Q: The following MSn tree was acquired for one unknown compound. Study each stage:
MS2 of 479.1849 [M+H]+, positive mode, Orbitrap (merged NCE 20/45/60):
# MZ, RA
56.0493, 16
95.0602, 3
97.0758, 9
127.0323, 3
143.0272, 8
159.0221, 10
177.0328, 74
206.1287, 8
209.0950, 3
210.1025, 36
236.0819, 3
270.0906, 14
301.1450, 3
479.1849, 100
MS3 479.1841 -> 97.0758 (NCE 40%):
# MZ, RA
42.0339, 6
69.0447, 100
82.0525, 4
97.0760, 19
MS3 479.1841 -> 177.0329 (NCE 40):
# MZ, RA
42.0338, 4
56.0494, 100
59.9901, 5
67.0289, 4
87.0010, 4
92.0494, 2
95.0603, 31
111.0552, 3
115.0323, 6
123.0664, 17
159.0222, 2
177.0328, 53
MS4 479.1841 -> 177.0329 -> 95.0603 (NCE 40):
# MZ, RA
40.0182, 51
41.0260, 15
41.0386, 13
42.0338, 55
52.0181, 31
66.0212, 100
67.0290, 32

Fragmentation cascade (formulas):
C24H27N6O3S+ -(C19H18N4O3S)-> C5H9N2+
Molecular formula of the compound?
C24H26N6O3S
Molecular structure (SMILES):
CCn1cnc(S(=O)(=O)N2CCCC(C(=O)Nc3ccc(-c4nc5ccccc5[nH]4)cc3)C2)c1
Which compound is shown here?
N-[4-(1H-1,3-BENZODIAZOL-2-YL)PHENYL]-1-[(1-ETHYL-1H-IMIDAZOL-4-YL)SULFONYL]PIPERIDINE-3-CARBOXAMIDE
